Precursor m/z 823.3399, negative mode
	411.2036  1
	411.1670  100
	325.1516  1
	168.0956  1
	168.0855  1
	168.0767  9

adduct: [2M-H]-
neutral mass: 412.1747
formula: C21H24N4O5
fragments: 411.1670 C21H23N4O5-; 168.0767 C7H10N3O2-
smiles: CC(C)CC(C(=O)N1CCC2(CC1)NC(=O)NC2=O)N1C(=O)c2ccccc2C1=O
instrument: Bruker timsTOF Pro 2
collision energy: 60 eV
ccs: 284.0
